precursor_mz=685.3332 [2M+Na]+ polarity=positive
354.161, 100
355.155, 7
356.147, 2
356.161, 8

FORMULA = C18H25N3OS
INSTRUMENT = Bruker timsTOF Pro 2
COLLISION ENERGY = 40 eV
CCS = 259.7
